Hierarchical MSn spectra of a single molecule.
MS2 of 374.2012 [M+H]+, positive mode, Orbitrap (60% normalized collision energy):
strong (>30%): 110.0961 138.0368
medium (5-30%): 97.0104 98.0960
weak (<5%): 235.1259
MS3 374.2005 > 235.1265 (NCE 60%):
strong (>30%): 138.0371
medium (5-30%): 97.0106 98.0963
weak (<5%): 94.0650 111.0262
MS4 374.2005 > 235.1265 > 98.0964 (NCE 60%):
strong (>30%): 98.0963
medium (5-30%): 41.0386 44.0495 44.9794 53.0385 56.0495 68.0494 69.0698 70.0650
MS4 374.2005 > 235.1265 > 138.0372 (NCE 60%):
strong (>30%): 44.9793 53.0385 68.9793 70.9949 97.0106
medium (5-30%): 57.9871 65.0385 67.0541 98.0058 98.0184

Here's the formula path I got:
C19H28N5OS+ -(C6H9N3O)-> C13H19N2S+ -(C7H7NS)-> C6H12N+
C19H28N5OS+ -(C6H9N3O)-> C13H19N2S+ -(C6H11N)-> C7H8NS+
Question: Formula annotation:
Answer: C19H27N5OS
Question: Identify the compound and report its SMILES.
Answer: COc1nccnc1N(C)CC1CCN(Cc2nc3c(s2)CCC3)CC1
